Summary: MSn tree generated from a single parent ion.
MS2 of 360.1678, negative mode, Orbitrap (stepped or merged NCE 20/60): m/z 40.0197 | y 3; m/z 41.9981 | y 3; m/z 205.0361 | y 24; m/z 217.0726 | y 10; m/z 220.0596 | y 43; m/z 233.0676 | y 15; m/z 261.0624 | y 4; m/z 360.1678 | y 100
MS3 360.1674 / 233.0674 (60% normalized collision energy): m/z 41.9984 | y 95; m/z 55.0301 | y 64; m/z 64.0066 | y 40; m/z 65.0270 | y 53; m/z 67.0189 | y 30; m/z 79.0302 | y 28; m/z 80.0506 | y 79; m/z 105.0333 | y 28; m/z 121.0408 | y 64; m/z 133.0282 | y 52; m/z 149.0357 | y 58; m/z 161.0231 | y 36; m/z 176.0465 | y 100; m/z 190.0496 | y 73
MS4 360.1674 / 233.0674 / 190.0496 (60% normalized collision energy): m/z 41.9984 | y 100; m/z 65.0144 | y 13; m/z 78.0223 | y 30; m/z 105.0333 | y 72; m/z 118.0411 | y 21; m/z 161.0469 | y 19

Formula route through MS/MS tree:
C17H22N5O4-, minus C7H13NO gives C10H9N4O3-, minus C2H3O gives C8H6N4O2-
1. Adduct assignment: [M-H]-
2. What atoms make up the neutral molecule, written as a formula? C17H23N5O4
3. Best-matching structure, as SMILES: C1CCCCC1NC(=O)CCc1nc2c(=O)n(C)c(=O)n(C)c2[nH]c1=O
